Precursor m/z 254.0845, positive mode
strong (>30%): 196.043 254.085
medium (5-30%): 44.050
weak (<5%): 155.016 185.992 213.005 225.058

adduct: [M+H]+
neutral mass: 253.0773
formula: C12H15NO3S
precursor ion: C12H16NO3S+
fragments: 225.058 C11H13O3S+, 196.043 C9H10NO2S+, 44.050 C2H6N+
groups: carboxylic acid; secondary amine; piperidine; thiophene
smiles: O=C(O)c1cc2c(s1)CCOC21CCNCC1
instrument: Orbitrap ID-X
collision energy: NCE 20
